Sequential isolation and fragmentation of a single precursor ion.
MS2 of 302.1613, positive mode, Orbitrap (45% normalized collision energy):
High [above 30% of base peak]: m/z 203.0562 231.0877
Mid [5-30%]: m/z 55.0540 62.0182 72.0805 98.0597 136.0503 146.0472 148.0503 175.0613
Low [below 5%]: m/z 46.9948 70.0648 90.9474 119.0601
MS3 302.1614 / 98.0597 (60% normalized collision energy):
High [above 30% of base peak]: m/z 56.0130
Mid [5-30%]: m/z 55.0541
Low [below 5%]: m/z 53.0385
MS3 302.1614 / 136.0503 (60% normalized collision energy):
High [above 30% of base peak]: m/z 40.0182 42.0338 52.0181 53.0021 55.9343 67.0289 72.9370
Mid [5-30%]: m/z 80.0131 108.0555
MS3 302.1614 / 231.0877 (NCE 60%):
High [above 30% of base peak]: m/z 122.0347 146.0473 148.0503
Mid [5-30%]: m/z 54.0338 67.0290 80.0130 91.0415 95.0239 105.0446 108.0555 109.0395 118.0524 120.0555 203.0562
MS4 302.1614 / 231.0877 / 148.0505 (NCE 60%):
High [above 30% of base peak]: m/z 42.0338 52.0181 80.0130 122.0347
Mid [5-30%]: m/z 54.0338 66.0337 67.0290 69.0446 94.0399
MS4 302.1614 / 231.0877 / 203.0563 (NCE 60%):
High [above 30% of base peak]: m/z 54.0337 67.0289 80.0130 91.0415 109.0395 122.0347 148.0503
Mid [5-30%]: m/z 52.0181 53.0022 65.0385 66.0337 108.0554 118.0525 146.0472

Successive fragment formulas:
C15H20N5O2+, minus C10H12N4O gives C5H8NO+
C15H20N5O2+, minus C9H14N2O gives C6H6N3O+
C15H20N5O2+, minus C4H9N gives C11H11N4O2+, minus C4H5NO gives C7H6N3O+
C15H20N5O2+, minus C4H9N gives C11H11N4O2+, minus C2H4 gives C9H7N4O2+
What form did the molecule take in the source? [M+H]+. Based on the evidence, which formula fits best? C15H19N5O2. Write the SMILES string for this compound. n1(-c2ccc(OCC)nn2)ncc(C(=O)N2CCCC2)c1C.
